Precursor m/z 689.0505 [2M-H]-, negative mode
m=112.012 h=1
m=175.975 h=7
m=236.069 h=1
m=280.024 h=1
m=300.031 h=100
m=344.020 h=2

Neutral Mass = 345.0283
Formula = C14H10F3NO4S
Groups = carboxylic acid, aniline nitrogen, sulfonamide, benzene ring, aryl fluoride
Smiles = Fc1ccc(N(C)S(=O)(=O)c2cc(C(=O)O)c(F)cc2F)cc1
Instrument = Bruker timsTOF Pro 2
Collision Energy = 40 eV
Ccs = 228.3
